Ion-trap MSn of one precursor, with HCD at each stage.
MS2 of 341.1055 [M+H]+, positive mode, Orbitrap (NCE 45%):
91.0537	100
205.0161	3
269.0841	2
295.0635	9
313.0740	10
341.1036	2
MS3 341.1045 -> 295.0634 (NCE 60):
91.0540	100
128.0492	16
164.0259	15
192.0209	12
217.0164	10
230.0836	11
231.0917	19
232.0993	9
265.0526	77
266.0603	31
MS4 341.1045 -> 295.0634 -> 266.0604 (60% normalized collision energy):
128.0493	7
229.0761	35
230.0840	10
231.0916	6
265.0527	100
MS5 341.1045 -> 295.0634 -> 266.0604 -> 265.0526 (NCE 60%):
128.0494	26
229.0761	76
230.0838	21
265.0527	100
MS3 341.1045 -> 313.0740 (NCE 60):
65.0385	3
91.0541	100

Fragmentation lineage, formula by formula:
C19H18ClN2O2+ -(C2H6O)-> C17H12ClN2O+ -(CHO)-> C16H11ClN2+ -(H)-> C16H10ClN2+
C19H18ClN2O2+ -(C2H4)-> C17H14ClN2O2+
FORMULA: C19H17ClN2O2
SMILES: CCOC(=O)c1cnc2c(Cl)cccc2c1NCc1ccccc1
NAME: ethyl 4-(benzylamino)-8-chloro-3-quinolinecarboxylate
